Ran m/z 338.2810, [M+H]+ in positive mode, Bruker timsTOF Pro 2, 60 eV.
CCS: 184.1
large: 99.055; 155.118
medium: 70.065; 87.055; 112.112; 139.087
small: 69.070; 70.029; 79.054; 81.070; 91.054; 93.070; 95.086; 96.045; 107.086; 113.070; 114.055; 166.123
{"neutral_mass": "337.2729", "formula": "C19H35N3O2", "smiles": "CC1CCCN1CCNC(=O)N1CCCC1C1CCCCC1(C)O"}
